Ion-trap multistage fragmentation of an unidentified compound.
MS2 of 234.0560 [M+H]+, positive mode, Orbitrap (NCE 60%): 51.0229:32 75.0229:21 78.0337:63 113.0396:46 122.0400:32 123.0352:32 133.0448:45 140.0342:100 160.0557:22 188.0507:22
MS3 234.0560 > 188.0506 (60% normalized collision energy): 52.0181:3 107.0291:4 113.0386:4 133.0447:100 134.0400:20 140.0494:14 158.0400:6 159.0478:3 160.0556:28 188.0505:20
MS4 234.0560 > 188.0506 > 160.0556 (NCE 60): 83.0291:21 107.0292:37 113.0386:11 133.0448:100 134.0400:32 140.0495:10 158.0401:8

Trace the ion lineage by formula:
C12H9FNO3+ -(CH2O2)-> C11H7FNO+ -(CO)-> C10H7FN+
FORMULA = C12H8FNO3
SMILES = O=C(O)c1ccc(=O)n(-c2cccc(F)c2)c1
